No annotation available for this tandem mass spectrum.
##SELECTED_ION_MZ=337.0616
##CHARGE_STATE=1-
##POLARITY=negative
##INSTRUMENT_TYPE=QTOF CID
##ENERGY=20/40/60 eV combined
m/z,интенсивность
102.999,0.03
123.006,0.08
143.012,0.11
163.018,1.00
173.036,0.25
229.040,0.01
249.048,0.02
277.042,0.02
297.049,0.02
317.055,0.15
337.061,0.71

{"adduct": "[M-H]-", "neutral_mass": "338.0678", "precursor_ion": "C16H9F4N2O2-", "fragments": "317.055 C16H8F3N2O2-; 173.036 C9H5N2O2-; 163.018 C7H3F4-", "formula": "C16H10F4N2O2", "groups": "amide; benzene ring; trifluoromethyl; aryl fluoride", "smiles": "Cc1nc2ccc(NC(=O)c3ccc(F)cc3C(F)(F)F)cc2o1", "name": "4-fluoro-N-(2-methyl-1,3-benzoxazol-6-yl)-2-(trifluoromethyl)benzamide"}
